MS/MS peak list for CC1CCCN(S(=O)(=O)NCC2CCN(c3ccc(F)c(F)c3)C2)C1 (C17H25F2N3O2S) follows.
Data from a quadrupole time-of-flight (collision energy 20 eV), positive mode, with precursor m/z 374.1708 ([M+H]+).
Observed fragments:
tall (>30%):
374.1721 [C17H26F2N3O2S+] 275.0666 [C11H13F2N2O2S+]
medium (5-30%):
100.1127 [C6H14N+] 182.0785 [C10H10F2N+] 194.0784 [C11H10F2N+]
short (<5%):
211.1049 [C11H13F2N2+]
